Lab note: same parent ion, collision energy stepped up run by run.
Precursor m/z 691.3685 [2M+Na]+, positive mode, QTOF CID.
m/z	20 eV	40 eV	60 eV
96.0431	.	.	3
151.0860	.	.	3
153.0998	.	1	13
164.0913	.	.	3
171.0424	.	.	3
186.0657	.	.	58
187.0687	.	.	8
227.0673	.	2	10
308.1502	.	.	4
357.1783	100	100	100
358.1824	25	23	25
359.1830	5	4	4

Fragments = 357.1783 C18H26N2NaO4+; 153.0998 C6H14N2NaO+
Formula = C18H26N2O4
Smiles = CC=Cc1ccc(OCC(=O)N2CCN(CCO)CC2)c(OC)c1
